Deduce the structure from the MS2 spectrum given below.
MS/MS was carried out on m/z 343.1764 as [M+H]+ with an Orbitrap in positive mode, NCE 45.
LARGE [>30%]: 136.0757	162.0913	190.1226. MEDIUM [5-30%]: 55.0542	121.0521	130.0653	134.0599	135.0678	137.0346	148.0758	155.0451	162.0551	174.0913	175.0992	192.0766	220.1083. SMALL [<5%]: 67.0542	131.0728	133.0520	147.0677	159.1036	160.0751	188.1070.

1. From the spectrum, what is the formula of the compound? C18H22N4O3
2. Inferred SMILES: COc1ccccc1N1CCC(NC(=O)c2ccc(=O)n(C)n2)CC1
